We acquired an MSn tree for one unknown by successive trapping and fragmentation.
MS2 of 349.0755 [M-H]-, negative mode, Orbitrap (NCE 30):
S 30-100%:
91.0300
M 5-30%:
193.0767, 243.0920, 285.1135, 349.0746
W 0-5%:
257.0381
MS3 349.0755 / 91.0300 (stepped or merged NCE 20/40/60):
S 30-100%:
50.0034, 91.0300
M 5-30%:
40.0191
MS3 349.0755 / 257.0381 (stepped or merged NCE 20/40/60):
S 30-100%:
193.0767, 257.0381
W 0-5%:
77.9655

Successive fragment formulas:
C18H13N4O2S-, minus C13H10N2O2S gives C5H3N2-
C18H13N4O2S-, minus C5H4N2 gives C13H9N2O2S-
1. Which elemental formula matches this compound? C18H14N4O2S
2. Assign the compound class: Benzene and substituted derivatives / Biphenyls and derivatives
3. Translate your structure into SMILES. c1cc(-c2ccc(S(=O)(=O)Nc3cccc(N)n3)cc2)ccc1C#N
